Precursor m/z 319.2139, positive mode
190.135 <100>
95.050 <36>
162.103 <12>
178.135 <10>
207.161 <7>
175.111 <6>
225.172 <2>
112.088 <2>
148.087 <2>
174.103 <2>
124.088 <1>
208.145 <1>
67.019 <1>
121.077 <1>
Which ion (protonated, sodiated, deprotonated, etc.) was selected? [M+H]+
What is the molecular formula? C17H26N4O2
Which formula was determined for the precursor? C17H27N4O2+
Label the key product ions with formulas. 207.161 C11H19N4+; 190.135 C11H16N3+; 178.135 C10H16N3+; 162.103 C9H12N3+; 95.050 C6H7O+
Rings/DBs: 7
Notes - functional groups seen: amide, alcohol
What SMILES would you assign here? CC(C)c1nnc(C2CC(O)C(CNC(=O)C=C3CCC3)C2)[nH]1
MS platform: Bruker timsTOF Pro 2
CE: 40 eV
